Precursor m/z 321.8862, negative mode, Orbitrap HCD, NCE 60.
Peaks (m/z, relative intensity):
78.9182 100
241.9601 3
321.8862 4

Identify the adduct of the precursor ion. [M-H]-
Calc. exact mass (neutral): 322.8945
Which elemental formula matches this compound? C12H7Br2N
Chemical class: Benzenoids / Benzene and substituted derivatives
Which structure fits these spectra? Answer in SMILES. Brc1ccc2[nH]c3ccc(Br)cc3c2c1
Identify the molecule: 3,6-Dibromocarbazole
What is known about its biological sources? Kyrtuthrix maculans
